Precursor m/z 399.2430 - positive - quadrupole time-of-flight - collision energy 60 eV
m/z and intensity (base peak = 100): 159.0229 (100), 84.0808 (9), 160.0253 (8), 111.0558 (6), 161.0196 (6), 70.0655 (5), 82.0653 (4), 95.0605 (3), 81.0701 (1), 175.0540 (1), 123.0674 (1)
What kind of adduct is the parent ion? [M+H]+. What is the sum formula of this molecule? C19H34N4O3S. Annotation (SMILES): Cc1n[nH]c(C)c1S(=O)(=O)N1CCC(NCC2CCOC2C(C)(C)C)CC1.
